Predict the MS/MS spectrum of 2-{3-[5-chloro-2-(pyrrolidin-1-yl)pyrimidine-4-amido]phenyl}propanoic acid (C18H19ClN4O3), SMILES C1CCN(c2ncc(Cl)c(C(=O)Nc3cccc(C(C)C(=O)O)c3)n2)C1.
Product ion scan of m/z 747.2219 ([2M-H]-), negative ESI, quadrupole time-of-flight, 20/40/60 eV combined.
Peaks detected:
293.141:302[C17H17N4O-] 301.123:76[C16H18ClN4-] 329.118:896[C17H18ClN4O-] 373.107:999[C18H18ClN4O3-]
CCS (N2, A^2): 253.0
